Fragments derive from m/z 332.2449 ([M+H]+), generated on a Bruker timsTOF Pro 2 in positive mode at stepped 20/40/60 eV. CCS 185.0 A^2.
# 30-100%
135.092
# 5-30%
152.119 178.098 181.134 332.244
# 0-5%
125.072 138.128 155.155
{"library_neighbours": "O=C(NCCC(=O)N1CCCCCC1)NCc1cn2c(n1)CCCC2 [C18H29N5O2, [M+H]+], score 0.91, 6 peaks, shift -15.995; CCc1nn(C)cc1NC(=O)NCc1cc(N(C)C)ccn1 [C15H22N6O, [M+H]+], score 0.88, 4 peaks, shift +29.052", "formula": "C18H29N5O", "fragments": "181.134 C10H17N2O+, 178.098 C9H12N3O+, 152.119 C8H14N3+, 138.128 C9H16N+, 135.092 C8H11N2+, 125.072 C6H9N2O+", "smiles": "c12nc(CNC(=O)NC3CCN(CC(=C)C)CC3)cn1CCCC2"}
